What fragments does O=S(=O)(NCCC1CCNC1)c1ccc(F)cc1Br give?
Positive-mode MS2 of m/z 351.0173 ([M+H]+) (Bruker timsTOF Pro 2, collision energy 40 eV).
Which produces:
96.0814:15[C6H10N+] 97.0894:16[C6H11N+] 98.0970:63[C6H12N+] 172.9410:46[C6H3BrF+] 188.9351:40 200.9454:25 236.9018:100[C6H3BrFO2S+] 333.9906:47[C12H14BrFNO2S+]
